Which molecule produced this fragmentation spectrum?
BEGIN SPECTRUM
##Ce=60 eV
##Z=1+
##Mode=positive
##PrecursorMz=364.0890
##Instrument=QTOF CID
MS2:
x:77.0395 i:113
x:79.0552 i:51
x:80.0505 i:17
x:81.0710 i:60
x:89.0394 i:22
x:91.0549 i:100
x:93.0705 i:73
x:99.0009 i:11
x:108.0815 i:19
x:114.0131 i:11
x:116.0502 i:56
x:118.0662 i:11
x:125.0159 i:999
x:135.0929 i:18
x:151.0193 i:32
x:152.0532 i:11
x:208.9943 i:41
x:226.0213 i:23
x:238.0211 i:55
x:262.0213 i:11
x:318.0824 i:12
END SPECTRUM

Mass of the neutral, [M+H]+ basis: 364.0890 - 1.0073 = 363.0817 Da
Candidates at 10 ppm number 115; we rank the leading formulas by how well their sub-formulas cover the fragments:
C14H19ClFN3O3S -0.7 ppm, 100%
C11H13F3N7O2P -0.9 ppm, 100%
C15H17N5O2S2 -1.8 ppm, 100%
C17H18ClN3O2S +2.5 ppm, 100%
C16H18N3O3PS +3.0 ppm, 100%
Spectrum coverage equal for C17H18ClN3O2S and C15H17N5O2S2. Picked C17H18ClN3O2S, +2.5 ppm, RDBE 10.
Breaking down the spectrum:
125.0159 C7H6Cl+, loss of C10H13N3O2S; chlorobenzyl
93.0705 C7H9+, loss of C10H10ClN3O2S
91.0549 C7H7+, loss of C10H12ClN3O2S; benzyl/tropylium
81.0710 C6H9+, loss of C11H10ClN3O2S
77.0395 C6H5+, loss of C11H14ClN3O2S; phenyl
Putative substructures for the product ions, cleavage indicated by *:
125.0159 *Cc1ccc(Cl)cc1
93.0705 *Cc1ccc(*)cc1
91.0549 *Cc1ccc(*)cc1
77.0395 *c1ccc(*)cc1
ID: O=C(O)C12CCCC1CN(c1nnc(Cc3ccc(Cl)cc3)s1)C2  FORMULA: C17H18ClN3O2S
Some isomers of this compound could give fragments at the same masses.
